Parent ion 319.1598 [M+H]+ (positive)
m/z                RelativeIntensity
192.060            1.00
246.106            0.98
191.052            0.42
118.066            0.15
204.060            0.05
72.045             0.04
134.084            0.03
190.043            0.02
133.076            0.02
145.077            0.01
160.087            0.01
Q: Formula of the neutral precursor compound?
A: C16H22N4OS
Q: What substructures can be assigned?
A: amide; thioether; benzene ring
Q: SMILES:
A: Cc1ccc(-c2nnc(SC(C(=O)N(C)C)C(C)C)[nH]2)cc1
Q: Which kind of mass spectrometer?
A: Bruker timsTOF Pro 2
Q: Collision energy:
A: 40 eV
Q: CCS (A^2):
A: 175.6
